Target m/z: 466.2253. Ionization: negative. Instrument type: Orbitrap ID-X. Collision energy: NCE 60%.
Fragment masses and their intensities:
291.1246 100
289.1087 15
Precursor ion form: [M-H]-. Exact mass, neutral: 467.2321. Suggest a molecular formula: C28H29N5O2. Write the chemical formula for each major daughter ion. 291.1246 C17H15N4O-, 289.1087 C17H13N4O-. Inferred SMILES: c1ccc2c(CCNC(=O)CCc3c(OC)nc4c(c(C)nn4-c4ccccc4)c3C)c[nH]c2c1. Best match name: N-[2-(1H-INDOL-3-YL)ETHYL]-3-{6-METHOXY-3,4-DIMETHYL-1-PHENYL-1H-PYRAZOLO[3,4-B]PYRIDIN-5-YL}PROPANAMIDE.
